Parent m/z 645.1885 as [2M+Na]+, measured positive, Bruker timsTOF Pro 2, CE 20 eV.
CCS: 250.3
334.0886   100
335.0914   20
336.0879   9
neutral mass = 311.0991
formula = C15H18FNO3S
rdbe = 7
